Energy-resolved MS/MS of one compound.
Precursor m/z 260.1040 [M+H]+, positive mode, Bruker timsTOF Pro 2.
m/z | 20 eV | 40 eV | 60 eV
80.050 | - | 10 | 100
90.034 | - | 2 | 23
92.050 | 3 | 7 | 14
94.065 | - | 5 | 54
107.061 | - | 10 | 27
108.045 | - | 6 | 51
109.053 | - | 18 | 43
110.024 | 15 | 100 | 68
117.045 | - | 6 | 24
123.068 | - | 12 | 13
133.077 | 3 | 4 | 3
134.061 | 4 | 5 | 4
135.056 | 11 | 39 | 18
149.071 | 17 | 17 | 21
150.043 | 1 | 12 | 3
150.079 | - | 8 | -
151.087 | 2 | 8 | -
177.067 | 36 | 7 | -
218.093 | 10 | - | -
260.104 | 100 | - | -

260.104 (C13H14N3O3+) rules the low-energy spectrum, and 80.050 (C5H6N+) rules the high-energy one.
Fragments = 218.093 C11H12N3O2+, 177.067 C9H9N2O2+, 150.043 C7H6N2O2+, 149.071 C8H9N2O+, 135.056 C7H7N2O+, 123.068 C7H9NO+, 117.045 C7H5N2+, 110.024 C5H4NO2+
Formula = C13H13N3O3
Smiles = Cc1cc(C(=O)N2CCOc3ncc(C)cc32)no1
